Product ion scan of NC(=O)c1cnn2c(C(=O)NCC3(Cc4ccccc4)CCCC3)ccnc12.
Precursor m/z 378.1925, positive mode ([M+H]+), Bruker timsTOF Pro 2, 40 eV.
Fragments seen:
91.0545,3 118.0404,6 146.0355,100 189.0416,7 361.1666,78
CCS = 189.5
